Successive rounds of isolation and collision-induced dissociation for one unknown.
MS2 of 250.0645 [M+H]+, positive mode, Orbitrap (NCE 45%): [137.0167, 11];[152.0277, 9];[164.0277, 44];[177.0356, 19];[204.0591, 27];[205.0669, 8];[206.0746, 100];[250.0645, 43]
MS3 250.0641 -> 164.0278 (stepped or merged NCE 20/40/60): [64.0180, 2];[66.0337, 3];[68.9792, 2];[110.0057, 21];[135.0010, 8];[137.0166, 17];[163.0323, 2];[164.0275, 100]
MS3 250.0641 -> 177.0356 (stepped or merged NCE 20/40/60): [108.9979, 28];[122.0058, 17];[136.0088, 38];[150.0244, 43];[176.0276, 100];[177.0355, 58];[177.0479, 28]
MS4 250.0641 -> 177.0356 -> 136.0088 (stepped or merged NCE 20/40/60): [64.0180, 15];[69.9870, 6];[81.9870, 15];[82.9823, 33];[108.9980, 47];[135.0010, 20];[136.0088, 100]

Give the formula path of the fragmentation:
C11H12N3O2S+ -(C4H6O2)-> C7H6N3S+
C11H12N3O2S+ -(C3H5O2)-> C8H7N3S+ -(C2H3N)-> C6H4N2S+
Q: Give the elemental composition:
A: C11H11N3O2S
Q: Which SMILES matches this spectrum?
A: O=C(O)C1CCCN1c1ncnc2sccc12
